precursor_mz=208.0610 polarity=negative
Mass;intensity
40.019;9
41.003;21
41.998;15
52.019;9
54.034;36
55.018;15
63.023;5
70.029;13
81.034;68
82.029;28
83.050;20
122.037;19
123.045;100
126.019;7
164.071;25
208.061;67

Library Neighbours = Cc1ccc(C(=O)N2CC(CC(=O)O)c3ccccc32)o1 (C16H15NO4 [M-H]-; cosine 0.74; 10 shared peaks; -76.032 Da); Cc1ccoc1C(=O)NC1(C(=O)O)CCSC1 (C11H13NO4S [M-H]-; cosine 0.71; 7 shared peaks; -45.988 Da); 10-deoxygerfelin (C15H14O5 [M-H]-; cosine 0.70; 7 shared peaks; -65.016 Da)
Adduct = [M-H]-
Formula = C10H11NO4
Diagnostic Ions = 41.998 = cyanate
Smiles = Cc1ccoc1C(=O)NC1(C(=O)O)CC1
Instrument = Orbitrap ID-X
Collision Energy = NCE 30
